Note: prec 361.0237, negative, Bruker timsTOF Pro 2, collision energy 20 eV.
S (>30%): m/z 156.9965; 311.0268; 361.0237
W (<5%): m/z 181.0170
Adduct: [M-H]-. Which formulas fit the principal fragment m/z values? 311.0268 C13H12ClN2O3S-, 156.9965 C6H5O3S-. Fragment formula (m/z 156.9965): C6H5O3S-. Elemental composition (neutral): C14H13ClF2N2O3S. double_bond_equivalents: 8. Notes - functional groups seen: sulfonamide, benzene ring, pyridine, aryl chloride. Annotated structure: CC(NS(=O)(=O)c1ccccc1OC(F)F)c1ccc(Cl)cn1. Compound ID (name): N-[(1S)-1-(5-chloropyridin-2-yl)ethyl]-2-(difluoromethoxy)benzene-1-sulfonamide.
